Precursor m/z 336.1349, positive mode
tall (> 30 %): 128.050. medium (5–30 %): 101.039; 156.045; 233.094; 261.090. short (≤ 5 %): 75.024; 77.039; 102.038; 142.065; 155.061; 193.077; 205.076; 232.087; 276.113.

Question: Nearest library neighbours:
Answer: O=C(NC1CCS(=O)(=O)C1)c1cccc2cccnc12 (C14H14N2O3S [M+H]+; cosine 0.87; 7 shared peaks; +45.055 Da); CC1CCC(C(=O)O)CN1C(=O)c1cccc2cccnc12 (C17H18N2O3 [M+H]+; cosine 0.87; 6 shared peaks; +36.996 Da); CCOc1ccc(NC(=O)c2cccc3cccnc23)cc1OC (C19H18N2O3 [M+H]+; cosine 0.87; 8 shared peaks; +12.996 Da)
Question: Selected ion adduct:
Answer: [M+H]+
Question: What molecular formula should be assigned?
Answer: C19H17N3O3
Question: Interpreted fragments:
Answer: 156.045 C10H6NO+; 155.061 C10H7N2+; 128.050 C9H6N+; 77.039 C6H5+
Question: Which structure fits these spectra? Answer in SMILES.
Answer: COc1ccc(NC(C)=O)c(NC(=O)c2cccc3cccnc23)c1
Question: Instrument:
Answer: Bruker timsTOF Pro 2
Question: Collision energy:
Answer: 60 eV
Question: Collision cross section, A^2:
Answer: 179.3
